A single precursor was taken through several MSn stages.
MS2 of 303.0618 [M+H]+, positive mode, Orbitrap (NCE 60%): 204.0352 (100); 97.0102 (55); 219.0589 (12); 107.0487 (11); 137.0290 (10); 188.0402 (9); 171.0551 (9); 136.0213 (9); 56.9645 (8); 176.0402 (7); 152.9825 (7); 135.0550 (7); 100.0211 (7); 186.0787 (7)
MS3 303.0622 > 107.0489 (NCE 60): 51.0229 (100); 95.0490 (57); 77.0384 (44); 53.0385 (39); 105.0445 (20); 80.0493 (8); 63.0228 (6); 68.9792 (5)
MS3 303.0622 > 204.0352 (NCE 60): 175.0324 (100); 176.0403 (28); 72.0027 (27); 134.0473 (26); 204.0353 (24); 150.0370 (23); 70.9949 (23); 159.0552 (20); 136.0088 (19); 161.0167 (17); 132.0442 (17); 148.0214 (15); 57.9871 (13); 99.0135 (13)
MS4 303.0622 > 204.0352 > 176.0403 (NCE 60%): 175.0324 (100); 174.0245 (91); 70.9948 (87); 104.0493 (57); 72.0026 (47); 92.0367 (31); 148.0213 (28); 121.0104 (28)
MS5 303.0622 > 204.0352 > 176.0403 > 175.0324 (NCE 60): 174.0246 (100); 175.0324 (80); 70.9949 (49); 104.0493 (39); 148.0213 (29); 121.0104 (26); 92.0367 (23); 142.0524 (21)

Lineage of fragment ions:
C15H15N2OS2+ -(C8H8N2S2)-> C7H7O+
C15H15N2OS2+ -(C5H7S)-> C10H8N2OS+ -(CO)-> C9H8N2S+ -(H)-> C9H7N2S+
Question: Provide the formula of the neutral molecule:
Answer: C15H14N2OS2
Question: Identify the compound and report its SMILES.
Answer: COc1ccccc1Nc1nc(Cc2ccsc2)cs1
